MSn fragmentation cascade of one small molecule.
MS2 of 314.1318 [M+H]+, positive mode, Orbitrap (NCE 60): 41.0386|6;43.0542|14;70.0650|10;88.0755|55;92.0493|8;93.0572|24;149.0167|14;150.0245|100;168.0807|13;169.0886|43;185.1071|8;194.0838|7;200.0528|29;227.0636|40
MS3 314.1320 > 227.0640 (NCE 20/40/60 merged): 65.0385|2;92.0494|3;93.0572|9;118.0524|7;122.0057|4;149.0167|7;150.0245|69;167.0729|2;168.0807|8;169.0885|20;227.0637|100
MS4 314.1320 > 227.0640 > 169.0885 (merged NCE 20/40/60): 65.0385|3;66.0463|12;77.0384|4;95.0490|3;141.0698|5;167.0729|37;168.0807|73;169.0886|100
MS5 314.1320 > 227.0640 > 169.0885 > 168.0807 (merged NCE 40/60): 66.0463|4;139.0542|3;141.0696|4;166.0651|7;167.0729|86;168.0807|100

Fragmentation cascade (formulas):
C17H20N3OS+ -(C4H9NO)-> C13H11N2S+ -(CNS)-> C12H11N+ -(H)-> C12H10N+
Determine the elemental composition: C17H19N3OS. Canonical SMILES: CC(C)C(=O)NC(=S)Nc1ccc(Nc2ccccc2)cc1. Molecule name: N-(4-anilinophenyl)-N'-isobutyrylthiourea.
